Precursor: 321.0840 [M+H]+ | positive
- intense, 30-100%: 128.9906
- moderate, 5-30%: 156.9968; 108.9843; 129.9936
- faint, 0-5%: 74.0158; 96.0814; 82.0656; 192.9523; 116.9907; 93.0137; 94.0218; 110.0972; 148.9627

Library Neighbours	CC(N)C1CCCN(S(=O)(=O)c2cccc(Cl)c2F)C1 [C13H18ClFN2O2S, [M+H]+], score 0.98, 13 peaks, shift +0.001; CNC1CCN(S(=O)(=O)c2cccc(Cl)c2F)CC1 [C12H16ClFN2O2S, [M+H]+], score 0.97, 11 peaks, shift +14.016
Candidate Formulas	C13H18ClFN2O2S (+1.8 ppm), C11H9FN8O3 (-4.5 ppm), C8H16ClF3N6S (-9.5 ppm); 79 CHNOPSFCl formulas within 10 ppm
Formula	C13H18ClFN2O2S
Groups	primary amine, sulfonamide, benzene ring, piperidine, aryl fluoride, aryl chloride
Smiles	CC(N)C1CCCN(S(=O)(=O)c2cc(F)ccc2Cl)C1
Instrument	Bruker timsTOF Pro 2
Collision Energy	60 eV
Ccs	166.1
